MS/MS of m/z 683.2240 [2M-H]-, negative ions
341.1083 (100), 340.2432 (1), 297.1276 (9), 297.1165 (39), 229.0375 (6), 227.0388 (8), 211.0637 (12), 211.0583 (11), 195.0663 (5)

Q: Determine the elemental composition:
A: C17H18N4O2S
Q: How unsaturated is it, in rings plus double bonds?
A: 11
Q: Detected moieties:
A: carboxylic acid, thioether, benzene ring
Q: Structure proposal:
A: CCCCC(Sc1ccc2nnc(-c3ccccc3)n2n1)C(=O)O
Q: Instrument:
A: Bruker timsTOF Pro 2
Q: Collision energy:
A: 20 eV
Q: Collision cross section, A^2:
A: 244.8
